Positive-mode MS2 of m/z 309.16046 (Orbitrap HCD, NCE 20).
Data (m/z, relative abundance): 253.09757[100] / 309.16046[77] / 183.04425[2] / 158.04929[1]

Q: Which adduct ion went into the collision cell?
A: [M+H]+
Q: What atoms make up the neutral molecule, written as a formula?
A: C12H20N8S
Q: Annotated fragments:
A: 253.09757 C8H13N8S+
Q: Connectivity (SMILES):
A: C(C)Nc1nc(NC(C)(C)C)nc(-n2cnc(SC)n2)n1
Q: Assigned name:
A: N2-TERT-BUTYL-N4-ETHYL-6-[3-(METHYLSULFANYL)-1H-1,2,4-TRIAZOL-1-YL]-1,3,5-TRIAZINE-2,4-DIAMINE
